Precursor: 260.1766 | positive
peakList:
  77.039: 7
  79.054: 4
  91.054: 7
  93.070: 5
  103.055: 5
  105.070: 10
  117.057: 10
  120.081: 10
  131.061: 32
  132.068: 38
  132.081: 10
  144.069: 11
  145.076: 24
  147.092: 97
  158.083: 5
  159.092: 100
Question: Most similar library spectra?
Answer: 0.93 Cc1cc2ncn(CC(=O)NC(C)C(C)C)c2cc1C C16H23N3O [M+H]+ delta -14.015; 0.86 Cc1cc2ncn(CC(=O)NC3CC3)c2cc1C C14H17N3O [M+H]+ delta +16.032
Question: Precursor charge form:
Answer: [M+H]+
Question: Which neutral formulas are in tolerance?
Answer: C13H26NO2P (-3.1 ppm), C15H21N3O (+3.3 ppm), C10H21F4N3 (+8.3 ppm), C8H18FN9 (+9.3 ppm), C12H25N3OS (-9.7 ppm); 7 CHNOPSFCl formulas within 10 ppm
Question: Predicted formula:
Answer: C15H21N3O
Question: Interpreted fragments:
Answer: 159.092 C10H11N2+, 158.083 C10H10N2+, 147.092 C9H11N2+, 145.076 C9H9N2+, 144.069 C9H8N2+, 132.068 C8H8N2+, 131.061 C8H7N2+, 77.039 C6H5+
Question: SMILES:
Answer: Cc1cc2ncn(CC(=O)NC(C)(C)C)c2cc1C
Question: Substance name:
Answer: N-tert-butyl-2-(5,6-dimethyl-1H-1,3-benzodiazol-1-yl)acetamide
Question: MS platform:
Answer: Bruker timsTOF Pro 2
Question: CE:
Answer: 60 eV
Question: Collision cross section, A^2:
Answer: 168.2
